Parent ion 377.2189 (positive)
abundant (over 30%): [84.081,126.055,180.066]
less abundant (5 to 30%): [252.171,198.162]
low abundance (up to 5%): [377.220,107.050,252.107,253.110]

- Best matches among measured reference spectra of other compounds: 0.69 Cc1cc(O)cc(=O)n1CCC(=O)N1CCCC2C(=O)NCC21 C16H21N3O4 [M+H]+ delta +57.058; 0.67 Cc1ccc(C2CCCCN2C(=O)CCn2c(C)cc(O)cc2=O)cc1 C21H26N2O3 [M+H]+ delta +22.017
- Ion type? [M+H]+
- Formulas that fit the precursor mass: C19H34ClFN2S (+0.3 ppm), C19H28N4O4 (+1.5 ppm), C16H32ClF3N2O2 (+3.1 ppm), C17H25FN8O (-5.1 ppm), C15H30FN6O2P (-9.5 ppm); 44 CHNOPSFCl formulas within 10 ppm
- Empirical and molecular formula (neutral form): C19H28N4O4
- Peak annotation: 252.171 C13H22N3O2+; 198.162 C10H20N3O+; 180.066 C9H10NO3+; 126.055 C6H8NO2+; 84.081 C5H10N+
- Proposed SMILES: Cc1cc(O)cc(=O)n1CCC(=O)N1CCN(C(=O)CN2CCCC2)CC1
- Which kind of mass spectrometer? Bruker timsTOF Pro 2
- Which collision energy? 40 eV
- Collision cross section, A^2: 184.8
